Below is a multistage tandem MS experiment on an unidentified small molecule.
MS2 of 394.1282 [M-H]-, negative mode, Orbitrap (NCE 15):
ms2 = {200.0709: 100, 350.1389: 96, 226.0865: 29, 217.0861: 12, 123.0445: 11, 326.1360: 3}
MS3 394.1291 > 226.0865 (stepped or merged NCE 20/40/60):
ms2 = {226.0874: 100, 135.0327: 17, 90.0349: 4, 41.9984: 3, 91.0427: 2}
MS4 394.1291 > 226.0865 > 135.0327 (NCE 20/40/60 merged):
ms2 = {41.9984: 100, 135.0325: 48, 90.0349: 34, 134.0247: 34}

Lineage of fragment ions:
C22H20NO6- -(C8H8O4)-> C14H12NO2-
1. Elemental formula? C22H21NO6
2. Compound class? Organic acids and derivatives / Carboxylic acids and derivatives
3. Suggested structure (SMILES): C(Cc1c(C)c2ccc(OC)cc2oc1=O)C(=O)NC(C(=O)O)c1ccccc1
4. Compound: 2-[3-(7-METHOXY-4-METHYL-2-OXO-2H-CHROMEN-3-YL)PROPANAMIDO]-2-PHENYLACETIC ACID
